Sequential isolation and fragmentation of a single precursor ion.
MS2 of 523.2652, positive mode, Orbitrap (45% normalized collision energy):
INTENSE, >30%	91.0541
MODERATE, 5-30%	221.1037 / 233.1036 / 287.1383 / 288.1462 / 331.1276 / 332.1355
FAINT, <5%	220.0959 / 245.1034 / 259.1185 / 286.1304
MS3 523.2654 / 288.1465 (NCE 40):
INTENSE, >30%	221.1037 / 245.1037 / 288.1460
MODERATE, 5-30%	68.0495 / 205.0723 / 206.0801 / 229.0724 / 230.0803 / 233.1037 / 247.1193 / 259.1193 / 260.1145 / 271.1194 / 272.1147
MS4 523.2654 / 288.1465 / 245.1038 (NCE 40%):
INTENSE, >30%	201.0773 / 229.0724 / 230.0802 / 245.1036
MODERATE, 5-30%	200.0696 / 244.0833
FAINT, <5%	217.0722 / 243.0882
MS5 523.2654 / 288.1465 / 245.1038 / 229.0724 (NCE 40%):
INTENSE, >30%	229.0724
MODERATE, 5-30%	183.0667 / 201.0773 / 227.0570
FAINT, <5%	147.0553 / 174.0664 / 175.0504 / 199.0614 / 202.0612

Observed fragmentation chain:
C27H35N6O5+, minus C13H17NO3 gives C14H18N5O2+, minus C2H5N gives C12H13N4O2+, minus CH4 gives C11H9N4O2+
Adduct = [M+H]+
Formula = C27H34N6O5
Smiles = COc1cc2nc(N3CCN(C(=O)OCc4ccccc4)C(C(=O)NC(C)(C)C)C3)nc(N)c2cc1OC
